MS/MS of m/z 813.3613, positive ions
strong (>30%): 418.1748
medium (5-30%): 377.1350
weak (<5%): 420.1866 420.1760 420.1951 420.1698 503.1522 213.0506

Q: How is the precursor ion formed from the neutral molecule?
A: [2M+Na]+
Q: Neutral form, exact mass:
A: 395.1845
Q: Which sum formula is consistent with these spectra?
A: C22H25N3O4
Q: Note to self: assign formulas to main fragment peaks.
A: 418.1748 C22H25N3NaO4+
Q: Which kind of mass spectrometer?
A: Bruker timsTOF Pro 2
Q: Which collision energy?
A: 20/40/60 eV combined
